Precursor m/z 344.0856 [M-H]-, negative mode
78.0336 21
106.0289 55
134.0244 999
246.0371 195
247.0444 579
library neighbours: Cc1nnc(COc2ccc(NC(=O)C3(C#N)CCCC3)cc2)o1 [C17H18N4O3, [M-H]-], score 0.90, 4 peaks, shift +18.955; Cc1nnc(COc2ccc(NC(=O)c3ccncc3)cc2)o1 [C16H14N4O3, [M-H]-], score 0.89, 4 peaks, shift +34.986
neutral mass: 345.0925
candidate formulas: C17H13F2N3O3 (+1.1 ppm), C10H21FN3O5PS (+1.5 ppm), C20H15N3OS (-2.0 ppm), C10H18F3N5OS2 (+6.9 ppm), C12H11F4N7O (-9.4 ppm); 85 CHNOPSFCl formulas within 10 ppm
formula: C17H13F2N3O3
fragments: 246.0371 C13H6F2NO2-, 134.0244 C7H4NO2-, 106.0289 C6H4NO-
smiles: Cc1noc(COc2ccc(NC(=O)c3ccc(F)c(F)c3)cc2)n1
instrument: Bruker timsTOF Pro 2
collision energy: 40 eV
ccs: 208.7
